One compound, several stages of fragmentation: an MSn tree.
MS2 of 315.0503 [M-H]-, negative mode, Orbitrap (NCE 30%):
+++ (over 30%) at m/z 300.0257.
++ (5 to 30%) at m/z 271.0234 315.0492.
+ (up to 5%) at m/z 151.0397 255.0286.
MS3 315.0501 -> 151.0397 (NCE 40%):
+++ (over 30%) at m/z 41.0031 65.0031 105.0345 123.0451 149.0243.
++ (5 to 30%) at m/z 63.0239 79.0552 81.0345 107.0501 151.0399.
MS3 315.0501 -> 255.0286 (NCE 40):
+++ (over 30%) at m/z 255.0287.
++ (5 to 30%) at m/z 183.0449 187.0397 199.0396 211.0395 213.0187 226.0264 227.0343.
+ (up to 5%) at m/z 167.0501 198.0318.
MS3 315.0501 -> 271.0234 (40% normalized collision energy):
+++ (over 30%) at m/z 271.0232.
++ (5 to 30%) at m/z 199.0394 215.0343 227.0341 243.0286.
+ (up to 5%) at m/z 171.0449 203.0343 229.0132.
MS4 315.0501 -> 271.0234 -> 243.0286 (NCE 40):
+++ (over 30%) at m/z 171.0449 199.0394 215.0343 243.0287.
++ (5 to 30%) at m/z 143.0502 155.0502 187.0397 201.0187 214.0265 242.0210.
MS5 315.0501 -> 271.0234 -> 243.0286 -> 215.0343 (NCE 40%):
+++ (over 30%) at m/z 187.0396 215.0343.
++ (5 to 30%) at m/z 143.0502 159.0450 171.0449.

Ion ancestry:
C16H11O7- -(C8H4O4)-> C8H7O3-
C16H11O7- -(C2H4O2)-> C14H7O5-
C16H11O7- -(C2H4O)-> C14H7O6- -(CO)-> C13H7O5- -(CO)-> C12H7O4-
- Which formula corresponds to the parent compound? C16H12O7
- Molecule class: Phenylpropanoids and polyketides > Flavonoids > O-methylated flavonoids
- Metabolite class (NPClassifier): Shikimates and Phenylpropanoids / Flavonoids / Flavonols
- Structure, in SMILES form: COc1c(-c2ccc(O)c(O)c2)oc2cc(O)cc(O)c2c1=O
- What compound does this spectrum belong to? 3-O-Methylquercetin
- Reported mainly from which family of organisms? Asteraceae
